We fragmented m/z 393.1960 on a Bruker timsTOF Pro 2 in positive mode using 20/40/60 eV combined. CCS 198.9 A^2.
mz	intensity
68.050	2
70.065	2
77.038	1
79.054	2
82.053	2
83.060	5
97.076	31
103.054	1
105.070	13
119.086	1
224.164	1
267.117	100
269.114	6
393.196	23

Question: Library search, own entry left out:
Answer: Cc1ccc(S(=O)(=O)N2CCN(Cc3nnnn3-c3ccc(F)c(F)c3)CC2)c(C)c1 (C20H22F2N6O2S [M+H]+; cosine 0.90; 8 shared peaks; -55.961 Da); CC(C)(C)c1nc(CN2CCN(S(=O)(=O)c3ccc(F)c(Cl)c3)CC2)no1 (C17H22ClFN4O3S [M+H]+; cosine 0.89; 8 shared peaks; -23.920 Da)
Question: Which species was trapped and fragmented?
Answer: [M+H]+
Question: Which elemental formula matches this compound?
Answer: C19H28N4O3S
Question: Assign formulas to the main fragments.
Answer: 267.117 C13H19N2O2S+; 105.070 C8H9+; 97.076 C5H9N2+; 83.060 C4H7N2+
Question: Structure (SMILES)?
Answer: Cc1ccc(C)c(S(=O)(=O)N2CCN(Cc3noc(C(C)(C)C)n3)CC2)c1
